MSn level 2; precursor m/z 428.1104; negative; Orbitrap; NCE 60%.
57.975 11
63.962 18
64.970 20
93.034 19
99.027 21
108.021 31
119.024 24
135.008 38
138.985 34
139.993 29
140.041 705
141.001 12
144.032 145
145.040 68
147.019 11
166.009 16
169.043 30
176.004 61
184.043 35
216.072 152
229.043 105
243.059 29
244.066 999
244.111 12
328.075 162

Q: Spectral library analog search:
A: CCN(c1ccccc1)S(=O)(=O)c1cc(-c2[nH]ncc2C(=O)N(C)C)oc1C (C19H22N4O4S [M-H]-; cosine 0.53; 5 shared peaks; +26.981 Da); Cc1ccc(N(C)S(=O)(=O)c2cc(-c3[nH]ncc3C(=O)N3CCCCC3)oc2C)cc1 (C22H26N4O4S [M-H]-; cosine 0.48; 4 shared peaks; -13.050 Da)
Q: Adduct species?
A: [M-H]-
Q: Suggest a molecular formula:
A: C21H23N3O3S2
Q: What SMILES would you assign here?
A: CC(C)c1csc(NC(=O)c2ccc(S(=O)(=O)N(C)Cc3ccccc3)cc2)n1
